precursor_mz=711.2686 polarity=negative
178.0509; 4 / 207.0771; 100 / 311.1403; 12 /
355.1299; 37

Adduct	[2M-H]-
Formula	C19H20N2O5
Groups	carboxylic acid; amide; lactam; benzene ring; furan
Smiles	Cc1ccc(CN2CC(C(=O)NCc3ccc(C(=O)O)o3)CC2=O)cc1
Name	5-[({1-[(4-methylphenyl)methyl]-5-oxopyrrolidin-3-yl}formamido)methyl]furan-2-carboxylic acid
Instrument	Bruker timsTOF Pro 2
Collision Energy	40 eV
Ccs	252.8
